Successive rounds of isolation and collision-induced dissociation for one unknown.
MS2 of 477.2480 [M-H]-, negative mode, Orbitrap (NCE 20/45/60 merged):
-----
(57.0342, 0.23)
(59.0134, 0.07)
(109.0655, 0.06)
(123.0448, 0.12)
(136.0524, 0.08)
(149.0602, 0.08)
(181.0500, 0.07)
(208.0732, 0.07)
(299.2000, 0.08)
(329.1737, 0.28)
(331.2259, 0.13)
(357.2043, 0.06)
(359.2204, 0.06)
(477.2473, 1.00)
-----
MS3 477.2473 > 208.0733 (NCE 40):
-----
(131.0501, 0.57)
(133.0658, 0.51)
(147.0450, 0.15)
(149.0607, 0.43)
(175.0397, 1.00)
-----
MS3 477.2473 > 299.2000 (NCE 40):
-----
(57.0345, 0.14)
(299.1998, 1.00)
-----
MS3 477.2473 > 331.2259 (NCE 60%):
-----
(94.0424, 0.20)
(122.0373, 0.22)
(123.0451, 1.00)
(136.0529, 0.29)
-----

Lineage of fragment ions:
C26H37O8- -(C15H25O4)-> C11H12O4-
C26H37O8- -(C6H10O6)-> C20H27O2-
C26H37O8- -(C5H6O5)-> C21H31O3-
{"formula": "C26H38O8", "smiles": "C=C1CC2C(C)(CCC(=O)O)C(C(C)(C)O)CCC2(C)C2(C(=O)OC)C(=O)C(C)(O)C(=O)C12C"}
